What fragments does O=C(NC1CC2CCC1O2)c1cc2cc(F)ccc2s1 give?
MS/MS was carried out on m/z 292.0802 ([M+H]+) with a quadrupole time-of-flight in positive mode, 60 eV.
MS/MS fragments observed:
65.0387 21 (C5H5+); 67.0545 70 (C5H7+); 77.0386 999 (C6H5+); 79.0543 364 (C6H7+); 107.0292 246; 109.0452 164 (C7H6F+); 151.0018 144 (C8H4FS+); 153.0175 37 (C8H6FS+); 178.9970 103 (C9H4FOS+)
